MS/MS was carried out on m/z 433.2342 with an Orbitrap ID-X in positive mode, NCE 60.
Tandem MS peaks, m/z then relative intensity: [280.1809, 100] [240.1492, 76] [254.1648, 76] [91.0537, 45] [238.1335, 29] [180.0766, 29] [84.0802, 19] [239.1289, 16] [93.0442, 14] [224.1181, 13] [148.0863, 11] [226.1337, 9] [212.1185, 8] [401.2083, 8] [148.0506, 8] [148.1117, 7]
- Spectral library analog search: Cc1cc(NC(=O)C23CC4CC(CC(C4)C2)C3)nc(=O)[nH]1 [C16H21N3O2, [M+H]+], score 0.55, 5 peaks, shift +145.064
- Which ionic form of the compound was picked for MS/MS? [M+H]+
- Candidate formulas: C24H28N6O2 (-1.0 ppm), C29H30F2O (+1.0 ppm), C19H39F2O4PS (-1.3 ppm), C24H30F6 (+4.1 ppm), C23H41ClOS2 (-4.2 ppm); 64 CHNOPSFCl formulas within 5 ppm
- Proposed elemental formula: C24H28N6O2
- formula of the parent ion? C24H29N6O2+
- 2D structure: COC(=O)c1cnc(N2CCN(c3nnc(Cc4ccccc4)c(C)c3C)CC2C)cn1
